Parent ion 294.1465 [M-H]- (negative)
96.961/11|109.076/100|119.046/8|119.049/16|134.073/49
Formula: C14H21N3O4
Groups: carboxylic acid, amide, pyrazole
Name: 4-({[5-(propan-2-yl)-1H-pyrazol-3-yl]formamido}methyl)oxane-4-carboxylic acid
Smiles: CC(C)c1cc(C(=O)NCC2(C(=O)O)CCOCC2)n[nH]1
Instrument: Bruker timsTOF Pro 2
Collision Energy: 60 eV
Ccs: 174.6
